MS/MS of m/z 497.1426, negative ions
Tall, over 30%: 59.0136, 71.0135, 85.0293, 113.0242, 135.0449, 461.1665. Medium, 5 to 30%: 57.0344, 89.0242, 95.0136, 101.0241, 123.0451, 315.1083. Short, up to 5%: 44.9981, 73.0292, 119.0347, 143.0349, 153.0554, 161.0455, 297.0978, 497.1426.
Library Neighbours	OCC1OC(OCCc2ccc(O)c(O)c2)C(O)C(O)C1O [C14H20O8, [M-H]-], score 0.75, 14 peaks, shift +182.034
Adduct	[M+Cl]-
Formula	C20H30O12
Precursor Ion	C20H30ClO12-
Fragments	461.1665 C20H29O12-; 135.0449 C8H7O2-; 113.0242 C5H5O3-; 85.0293 C4H5O2-; 59.0136 C2H3O2-
Class	Organic oxygen compounds / Organooxygen compounds
Np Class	Shikimates and Phenylpropanoids / Phenylethanoids (C6-C2) / Phenylethanoids
Groups	phenol; alcohol; glycoside; benzene ring
Name	Verbasoside
Smiles	CC1OC(OC2C(O)C(CO)OC(OCCc3ccc(O)c(O)c3)C2O)C(O)C(O)C1O
Reported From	Rehmannia glutinosa, Barleria strigosa and others
Instrument	Orbitrap ID-X, MSn scans merged into one pseudo-MS2
Collision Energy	NCE 15/20/40/60 merged
